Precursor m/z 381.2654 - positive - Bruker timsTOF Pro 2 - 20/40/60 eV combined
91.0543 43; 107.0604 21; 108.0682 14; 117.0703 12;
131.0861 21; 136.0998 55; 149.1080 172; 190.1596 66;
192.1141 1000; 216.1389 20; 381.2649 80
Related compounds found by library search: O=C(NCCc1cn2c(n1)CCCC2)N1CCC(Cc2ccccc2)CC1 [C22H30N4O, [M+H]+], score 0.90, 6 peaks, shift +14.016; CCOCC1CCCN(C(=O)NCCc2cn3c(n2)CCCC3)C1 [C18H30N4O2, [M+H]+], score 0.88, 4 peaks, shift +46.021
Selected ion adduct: [M+H]+
Formulas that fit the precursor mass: C20H41FOS2 (-0.4 ppm), C23H32N4O (+1.3 ppm), C13H30F2N10O (+2.4 ppm), C17H34F2N4O3 (-4.7 ppm), C16H37N4O4P (+7.6 ppm); 27 CHNOPSFCl formulas within 10 ppm
Molecular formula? C23H32N4O
Unsaturation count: 10
What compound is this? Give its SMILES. CCC(c1ccccc1)C1CCCN1C(=O)NCCc1cn2c(n1)CCCC2
